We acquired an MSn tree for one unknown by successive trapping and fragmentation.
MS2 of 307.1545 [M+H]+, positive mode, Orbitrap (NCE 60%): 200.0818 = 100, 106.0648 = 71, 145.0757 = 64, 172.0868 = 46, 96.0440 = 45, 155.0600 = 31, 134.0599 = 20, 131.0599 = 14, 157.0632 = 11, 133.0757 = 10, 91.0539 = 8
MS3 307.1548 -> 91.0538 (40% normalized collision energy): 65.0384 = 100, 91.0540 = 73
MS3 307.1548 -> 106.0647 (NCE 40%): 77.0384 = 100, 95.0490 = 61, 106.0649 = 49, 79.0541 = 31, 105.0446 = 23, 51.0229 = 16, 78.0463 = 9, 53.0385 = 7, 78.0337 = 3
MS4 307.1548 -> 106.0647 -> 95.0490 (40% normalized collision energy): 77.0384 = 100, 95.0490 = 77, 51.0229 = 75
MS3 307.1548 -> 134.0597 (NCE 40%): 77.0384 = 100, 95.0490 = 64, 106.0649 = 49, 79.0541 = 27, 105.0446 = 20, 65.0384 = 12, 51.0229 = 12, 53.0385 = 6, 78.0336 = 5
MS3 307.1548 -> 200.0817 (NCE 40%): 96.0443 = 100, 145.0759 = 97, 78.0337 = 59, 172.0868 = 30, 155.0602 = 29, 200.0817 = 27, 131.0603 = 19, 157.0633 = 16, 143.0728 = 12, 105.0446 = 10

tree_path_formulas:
C18H19N4O+ -(C11H12N4O)-> C7H7+
C18H19N4O+ -(C11H11N3O)-> C7H8N+
C18H19N4O+ -(C10H11N3)-> C8H8NO+
C18H19N4O+ -(C7H9N)-> C11H10N3O+
Formula	C18H18N4O
Smiles	C(C)c1c(C(=O)N(C)c2ccccc2)cnn1-c1ccccn1
